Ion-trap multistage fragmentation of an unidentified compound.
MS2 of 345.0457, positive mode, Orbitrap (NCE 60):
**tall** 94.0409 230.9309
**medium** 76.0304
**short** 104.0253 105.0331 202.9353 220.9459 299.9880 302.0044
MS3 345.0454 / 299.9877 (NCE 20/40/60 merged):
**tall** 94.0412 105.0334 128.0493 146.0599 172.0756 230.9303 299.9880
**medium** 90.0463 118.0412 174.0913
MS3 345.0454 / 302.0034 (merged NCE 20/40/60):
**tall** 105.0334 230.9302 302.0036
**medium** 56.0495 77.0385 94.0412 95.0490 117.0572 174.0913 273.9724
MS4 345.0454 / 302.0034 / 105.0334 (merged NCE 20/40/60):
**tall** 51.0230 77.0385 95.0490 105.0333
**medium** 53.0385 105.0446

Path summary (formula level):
C13H18IN2O+, minus C2H7N gives C11H11INO+
C13H18IN2O+, minus C2H5N gives C11H13INO+, minus C4H8IN gives C7H5O+
Identify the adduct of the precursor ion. [M+H]+. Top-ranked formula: C13H17IN2O. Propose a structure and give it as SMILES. CCN1CCN(C(=O)c2ccccc2I)CC1.
